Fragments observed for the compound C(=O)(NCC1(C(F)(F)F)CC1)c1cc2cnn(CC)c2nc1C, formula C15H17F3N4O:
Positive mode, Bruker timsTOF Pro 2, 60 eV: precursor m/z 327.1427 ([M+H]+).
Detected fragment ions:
#Ion m/z	abundance
132.0564	100.0
105.0457	59.2
160.0880	24.4
160.0515	21.1
133.0641	15.4
78.0350	9.0
188.0834	5.6
77.0399	5.2
104.0502	4.1
134.0720	4.0
162.0667	3.4
159.0670	3.3
146.0715	2.7
103.0377	2.4
144.0565	2.4
CCS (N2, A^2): 176.8
